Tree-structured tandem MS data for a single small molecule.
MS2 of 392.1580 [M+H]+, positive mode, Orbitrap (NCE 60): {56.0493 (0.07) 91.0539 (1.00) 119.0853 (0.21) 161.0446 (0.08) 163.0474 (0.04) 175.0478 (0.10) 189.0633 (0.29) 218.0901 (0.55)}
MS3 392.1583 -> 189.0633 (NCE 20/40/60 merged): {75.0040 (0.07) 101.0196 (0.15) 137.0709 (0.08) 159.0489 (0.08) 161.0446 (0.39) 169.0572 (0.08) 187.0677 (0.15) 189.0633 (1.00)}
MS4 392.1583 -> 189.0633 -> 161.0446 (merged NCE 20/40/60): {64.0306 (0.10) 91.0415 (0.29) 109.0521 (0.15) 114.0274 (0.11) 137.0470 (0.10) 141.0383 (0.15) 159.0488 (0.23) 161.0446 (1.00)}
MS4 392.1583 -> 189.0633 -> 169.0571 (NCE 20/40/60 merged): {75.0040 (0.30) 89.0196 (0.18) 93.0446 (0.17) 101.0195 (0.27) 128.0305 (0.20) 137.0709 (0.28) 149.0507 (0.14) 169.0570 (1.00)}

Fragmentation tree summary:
C20H21F3N3O2+ -(C12H13NO2)-> C8H8F3N2+ -(CH2N)-> C7H6F3N+
C20H21F3N3O2+ -(C12H13NO2)-> C8H8F3N2+ -(FH)-> C8H7F2N2+
1. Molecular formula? C20H20F3N3O2
2. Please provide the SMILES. CCC(C(=O)N1CCN(c2ccnc(C(F)(F)F)c2)C(=O)C1)c1ccccc1
